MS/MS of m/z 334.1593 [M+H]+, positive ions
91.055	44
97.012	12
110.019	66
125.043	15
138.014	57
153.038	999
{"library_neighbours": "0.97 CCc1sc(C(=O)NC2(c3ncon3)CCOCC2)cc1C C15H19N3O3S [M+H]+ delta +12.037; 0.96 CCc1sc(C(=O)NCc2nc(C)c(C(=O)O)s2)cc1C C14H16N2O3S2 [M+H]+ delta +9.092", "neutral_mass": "333.1511", "formula": "C17H23N3O2S", "precursor_ion": "C17H24N3O2S+", "fragments": "153.038 C8H9OS+; 110.019 C6H6S+", "groups": "amide, thiophene", "smiles": "CCc1sc(C(=O)NC(c2nc(C3CC3)no2)C(C)C)cc1C", "name": "N-[1-(3-cyclopropyl-1,2,4-oxadiazol-5-yl)-2-methylpropyl]-5-ethyl-4-methylthiophene-2-carboxamide", "instrument": "Bruker timsTOF Pro 2", "collision_energy": "stepped 20/40/60 eV", "ccs": "183.9"}
